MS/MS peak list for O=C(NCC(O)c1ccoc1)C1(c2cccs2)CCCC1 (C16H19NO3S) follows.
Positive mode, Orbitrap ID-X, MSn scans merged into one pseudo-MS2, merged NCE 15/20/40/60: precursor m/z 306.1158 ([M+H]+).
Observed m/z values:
strong (>30%): 97.0105 151.0575 288.1055
medium (5-30%): 67.0541 53.0386 44.9794 206.0635
weak (<5%): 79.0541 110.0599 164.0163 41.0386 136.0214 178.0684 110.0183
